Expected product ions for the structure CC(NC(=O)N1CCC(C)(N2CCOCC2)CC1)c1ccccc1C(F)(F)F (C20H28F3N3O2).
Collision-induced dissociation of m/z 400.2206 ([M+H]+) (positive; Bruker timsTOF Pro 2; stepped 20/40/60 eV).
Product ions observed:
313.1529:100 400.2210:50 293.1463:23 150.0717:21 82.0657:20 98.0969:19 153.0513:11 88.0763:10
Ion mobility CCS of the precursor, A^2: 184.6
